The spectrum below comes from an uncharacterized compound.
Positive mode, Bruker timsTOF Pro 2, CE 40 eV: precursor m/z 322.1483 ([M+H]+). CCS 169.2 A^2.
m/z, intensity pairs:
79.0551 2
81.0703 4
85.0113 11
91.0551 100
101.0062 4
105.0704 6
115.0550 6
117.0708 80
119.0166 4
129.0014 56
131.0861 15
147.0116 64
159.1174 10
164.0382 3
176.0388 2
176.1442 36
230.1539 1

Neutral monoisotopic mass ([M+H]+): 322.1483 - 1.0073 = 321.1410 Da
Within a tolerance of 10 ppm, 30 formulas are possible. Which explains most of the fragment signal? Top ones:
C14H24FNO4S +0.1 ppm, 72%
C17H23NO3S +3.6 ppm, 96%
C10H20FN7O2S +8.4 ppm, 82%
Selected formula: C17H23NO3S (error +3.6 ppm, RDBE 7).
Can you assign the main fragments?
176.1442 C12H18N+, loss of C5H6O3S
159.1174 C12H15+, loss of C5H9NO3S
147.0116 C5H7O3S+, loss of C12H17N
131.0861 C10H11+, loss of C7H13NO3S
129.0014 C5H5O2S+, loss of C12H19NO
117.0708 C9H9+, loss of C8H15NO3S
105.0704 C8H9+, loss of C9H15NO3S
91.0551 C7H7+, loss of C10H17NO3S; benzyl/tropylium
85.0113 C4H5S+, loss of C13H19NO3
Formula C17H23NO3S - structure O=C(C1CCS(=O)(=O)C1)N1CCCC1CCc1ccccc1.
